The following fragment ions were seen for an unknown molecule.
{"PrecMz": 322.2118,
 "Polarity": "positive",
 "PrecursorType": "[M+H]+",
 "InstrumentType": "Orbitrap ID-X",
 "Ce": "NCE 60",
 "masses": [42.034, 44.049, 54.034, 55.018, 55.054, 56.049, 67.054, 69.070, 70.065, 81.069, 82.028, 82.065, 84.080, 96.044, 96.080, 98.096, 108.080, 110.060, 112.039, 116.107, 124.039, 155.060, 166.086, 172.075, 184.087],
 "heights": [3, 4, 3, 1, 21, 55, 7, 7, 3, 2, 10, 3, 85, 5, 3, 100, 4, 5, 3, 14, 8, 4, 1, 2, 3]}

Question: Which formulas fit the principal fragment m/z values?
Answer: 98.096 C6H12N+; 84.080 C5H10N+; 56.049 C3H6N+
Question: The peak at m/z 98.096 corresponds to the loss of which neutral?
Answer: C11H16N2O3
Question: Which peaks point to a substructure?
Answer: 84.080 = tetrahydropyridinium (piperidine type)
Question: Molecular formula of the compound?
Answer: C17H27N3O3
Question: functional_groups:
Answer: amide; tertiary amine; piperidine; pyrrolidine
Question: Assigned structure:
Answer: Cc1cc(CC(=O)N2CCC(OCCN3CCCC3)CC2)on1
